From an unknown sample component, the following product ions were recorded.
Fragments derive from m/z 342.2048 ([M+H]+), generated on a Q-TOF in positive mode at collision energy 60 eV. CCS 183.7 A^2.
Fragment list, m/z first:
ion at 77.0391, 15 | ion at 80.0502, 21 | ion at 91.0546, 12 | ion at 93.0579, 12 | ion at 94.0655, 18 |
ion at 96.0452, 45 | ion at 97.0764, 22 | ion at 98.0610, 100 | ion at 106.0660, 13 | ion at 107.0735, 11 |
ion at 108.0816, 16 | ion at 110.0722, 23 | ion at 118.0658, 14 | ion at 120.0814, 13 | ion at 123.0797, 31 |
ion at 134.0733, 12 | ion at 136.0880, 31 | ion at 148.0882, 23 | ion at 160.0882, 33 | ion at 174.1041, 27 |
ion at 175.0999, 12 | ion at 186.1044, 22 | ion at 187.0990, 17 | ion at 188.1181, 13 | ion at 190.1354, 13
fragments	174.1041 C10H12N3+, 160.0882 C9H10N3+, 136.0880 C7H10N3+, 123.0797 C8H11O+, 110.0722 C5H8N3+
formula	C17H23N7O
groups	amide, pyrrolidine
smiles	Cc1c(C(=O)N2CC(c3nc(C4CC4)n[nH]3)C(C3CC3)C2)nnn1C
